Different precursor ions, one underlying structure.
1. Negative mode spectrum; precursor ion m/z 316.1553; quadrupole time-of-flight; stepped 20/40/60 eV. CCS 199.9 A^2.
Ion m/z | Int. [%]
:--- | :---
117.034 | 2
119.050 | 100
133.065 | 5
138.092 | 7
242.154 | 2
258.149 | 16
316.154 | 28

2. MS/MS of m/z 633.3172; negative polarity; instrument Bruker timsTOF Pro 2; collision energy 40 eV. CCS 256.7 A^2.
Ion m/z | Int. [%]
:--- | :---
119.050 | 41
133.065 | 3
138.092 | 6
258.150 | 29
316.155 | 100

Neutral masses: 317.1626 from 316.1553 as [M-H]-; 317.1622 from 633.3172 as [2M-H]-.
{"formula": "C18H23NO4", "fragments": "from the [M-H]- precursor, 258.149 C16H20NO2-, 138.092 C8H12NO-, 133.065 C9H9O-, 119.050 C8H7O-", "smiles": "c1cc(C(C)NC(=O)C2CCC=CCC2)ccc1OCC(=O)O", "name": "2-(4-{1-[(cyclohept-4-en-1-yl)formamido]ethyl}phenoxy)acetic acid"}
